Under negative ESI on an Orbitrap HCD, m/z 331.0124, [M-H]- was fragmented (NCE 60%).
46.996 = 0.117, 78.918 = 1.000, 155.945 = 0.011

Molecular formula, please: C12H17BrN2O2S. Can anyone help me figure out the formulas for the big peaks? 78.918 Br-, 46.996 CH3S-. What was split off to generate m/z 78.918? C12H16N2O2S. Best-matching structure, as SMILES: COC(CCSC)CNC(=O)c1cncc(Br)c1.
